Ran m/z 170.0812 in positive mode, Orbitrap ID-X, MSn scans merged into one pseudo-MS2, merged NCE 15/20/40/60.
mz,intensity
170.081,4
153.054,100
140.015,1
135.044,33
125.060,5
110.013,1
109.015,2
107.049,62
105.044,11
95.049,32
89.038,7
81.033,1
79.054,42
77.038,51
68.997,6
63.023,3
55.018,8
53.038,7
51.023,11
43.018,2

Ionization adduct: [M+H]+
Best-matching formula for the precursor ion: C8H12NO3+
Which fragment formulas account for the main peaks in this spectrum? 153.054 C8H9O3+; 135.044 C8H7O2+; 107.049 C7H7O+; 79.054 C6H7+; 77.038 C6H5+
Fragment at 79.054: C6H7+
Molecular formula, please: C8H11NO3
Compound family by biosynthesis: Alkaloids / Tyrosine alkaloids / Phenylethylamines
Propose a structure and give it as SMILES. NCCc1cc(O)c(O)c(O)c1
Proposed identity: 5-Hydroxydopamine
